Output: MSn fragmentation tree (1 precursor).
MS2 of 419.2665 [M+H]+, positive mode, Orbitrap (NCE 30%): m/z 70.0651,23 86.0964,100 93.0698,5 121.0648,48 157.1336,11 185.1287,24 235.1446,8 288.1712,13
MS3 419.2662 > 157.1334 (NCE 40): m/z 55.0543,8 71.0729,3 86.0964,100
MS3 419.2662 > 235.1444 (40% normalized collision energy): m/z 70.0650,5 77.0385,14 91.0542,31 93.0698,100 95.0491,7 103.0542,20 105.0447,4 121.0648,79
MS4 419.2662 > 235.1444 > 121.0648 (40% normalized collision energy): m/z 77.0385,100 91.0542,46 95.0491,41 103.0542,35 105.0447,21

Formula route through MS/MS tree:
C22H35N4O4+ -(C14H18N2O3)-> C8H17N2O+
C22H35N4O4+ -(C9H16N2O2)-> C13H19N2O2+ -(C5H10N2O)-> C8H9O+
- MolecularFormula: C22H34N4O4
- Best-matching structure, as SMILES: CC=CC=CC=CC(=O)N(C)C(C(=O)NC(C)C(=O)N1CCCC1C(N)=O)C(C)C
